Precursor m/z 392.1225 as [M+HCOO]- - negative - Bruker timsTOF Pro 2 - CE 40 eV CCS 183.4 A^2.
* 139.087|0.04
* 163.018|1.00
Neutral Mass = 347.1257
Formula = C15H17F4N3O2
Smiles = NC(=O)NCC1CCCCN1C(=O)c1ccc(F)c(C(F)(F)F)c1
Name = ({1-[4-fluoro-3-(trifluoromethyl)benzoyl]piperidin-2-yl}methyl)urea
